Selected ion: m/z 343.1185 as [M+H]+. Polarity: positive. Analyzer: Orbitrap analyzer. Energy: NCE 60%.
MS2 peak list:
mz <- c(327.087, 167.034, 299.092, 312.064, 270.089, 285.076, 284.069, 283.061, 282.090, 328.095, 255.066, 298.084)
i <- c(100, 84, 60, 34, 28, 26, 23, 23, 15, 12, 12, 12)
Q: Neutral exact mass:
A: 342.1103
Q: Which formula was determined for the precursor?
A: C19H19O6+
Q: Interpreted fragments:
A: 327.087 C18H15O6+; 312.064 C17H12O6+; 299.092 C17H15O5+
Q: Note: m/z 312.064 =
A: C17H12O6+
Q: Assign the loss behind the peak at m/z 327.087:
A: CH4
Q: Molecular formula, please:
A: C19H18O6
Q: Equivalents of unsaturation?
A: 11
Q: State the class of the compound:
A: Flavonoids / O-methylated flavonoids
Q: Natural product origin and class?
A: Shikimates and Phenylpropanoids / Flavonoids
Q: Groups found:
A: methoxy, benzene ring
Q: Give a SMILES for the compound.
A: COc1cc(OC)c2c(=O)cc(-c3ccc(OC)c(OC)c3)oc2c1
Q: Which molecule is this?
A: 5,7,3',4'-Tetramethoxyflavone
Q: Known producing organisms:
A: Kaempferia parviflora, Boesenbergia rotunda and others
